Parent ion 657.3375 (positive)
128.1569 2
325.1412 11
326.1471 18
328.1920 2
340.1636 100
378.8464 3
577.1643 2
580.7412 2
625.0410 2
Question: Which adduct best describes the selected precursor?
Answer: [2M+Na]+
Question: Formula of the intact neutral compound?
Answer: C17H23N3O3
Question: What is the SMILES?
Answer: COc1cccc(Cn2nccc2NC(=O)CC(C)C)c1OC
Question: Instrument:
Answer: Bruker timsTOF Pro 2
Question: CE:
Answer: 60 eV
Question: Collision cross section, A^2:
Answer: 239.6
